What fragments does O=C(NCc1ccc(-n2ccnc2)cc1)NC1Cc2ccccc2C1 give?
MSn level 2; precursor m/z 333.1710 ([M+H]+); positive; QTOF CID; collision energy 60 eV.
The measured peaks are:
89.040 3% C7H5+; 90.047 3% C7H6+; 103.055 3% C8H7+; 116.051 4% C8H6N+; 117.059 5% C8H7N+; 130.066 24% C9H8N+; 144.069 11% C9H8N2+; 145.077 8% C9H9N2+; 157.077 19% C10H9N2+; 158.085 100% C10H10N2+; 174.104 6% C10H12N3+; 200.083 53% C11H10N3O+
